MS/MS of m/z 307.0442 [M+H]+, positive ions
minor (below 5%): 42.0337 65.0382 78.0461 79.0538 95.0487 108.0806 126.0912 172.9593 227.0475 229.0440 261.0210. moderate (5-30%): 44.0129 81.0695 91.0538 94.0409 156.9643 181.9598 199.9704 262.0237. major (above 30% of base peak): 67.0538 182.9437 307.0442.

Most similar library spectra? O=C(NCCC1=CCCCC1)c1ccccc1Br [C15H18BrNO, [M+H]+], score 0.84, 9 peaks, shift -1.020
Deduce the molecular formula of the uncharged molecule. C14H15BrN2O
Unsaturation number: 8
Can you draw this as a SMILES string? O=C(NN=C1CC2CCC1C2)c1ccccc1Br
MS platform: Orbitrap ID-X
Collision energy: stepped or merged NCE 20/45/60
